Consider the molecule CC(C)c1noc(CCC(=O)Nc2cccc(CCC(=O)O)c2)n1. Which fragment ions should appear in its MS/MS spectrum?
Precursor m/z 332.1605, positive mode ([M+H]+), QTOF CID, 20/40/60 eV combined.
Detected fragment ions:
    [91.055,29] <C7H7+>
    [103.054,71] <C8H7+>
    [115.056,20] <C9H7+>
    [125.035,100] <C5H5N2O2+>
    [127.040,21]
    [148.075,26] <C9H10NO+>
    [167.083,96] <C8H11N2O2+>
    [188.073,38] <C11H10NO2+>
    [272.102,12]
    [314.156,19] <C17H20N3O3+>
    [332.161,96] <C17H22N3O4+>
